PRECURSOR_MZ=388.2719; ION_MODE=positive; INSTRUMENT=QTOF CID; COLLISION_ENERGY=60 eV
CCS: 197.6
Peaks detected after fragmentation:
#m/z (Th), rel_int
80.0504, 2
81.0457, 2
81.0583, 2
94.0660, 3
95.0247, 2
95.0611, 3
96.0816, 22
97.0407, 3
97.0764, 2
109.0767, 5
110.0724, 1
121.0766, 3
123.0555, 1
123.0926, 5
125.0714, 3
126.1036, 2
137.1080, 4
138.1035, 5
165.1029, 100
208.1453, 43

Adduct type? [M+H]+
Can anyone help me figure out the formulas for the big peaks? 208.1453 C11H18N3O+, 165.1029 C9H13N2O+, 138.1035 C7H12N3+, 109.0767 C6H9N2+, 96.0816 C6H10N+
Assignment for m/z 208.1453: C11H18N3O+
Name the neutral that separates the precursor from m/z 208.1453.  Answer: C10H16N2O
Which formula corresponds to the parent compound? C21H33N5O2
What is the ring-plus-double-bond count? 8
Resolved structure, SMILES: CCn1nccc1C1OCCCC1CN1CCC(c2noc(C(C)C)n2)CC1
